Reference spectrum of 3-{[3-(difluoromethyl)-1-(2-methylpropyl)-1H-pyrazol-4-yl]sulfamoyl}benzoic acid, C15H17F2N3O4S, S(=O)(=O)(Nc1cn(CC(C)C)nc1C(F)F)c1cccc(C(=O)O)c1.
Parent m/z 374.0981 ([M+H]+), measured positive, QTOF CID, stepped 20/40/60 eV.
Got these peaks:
Tall (>30%)	170.0721, 354.0923
Medium (5-30%)	113.0392, 121.0279, 168.9954, 170.0011, 196.0510, 226.1341, 252.1149, 270.1237, 290.1304, 374.0991
Collision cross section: 257.3
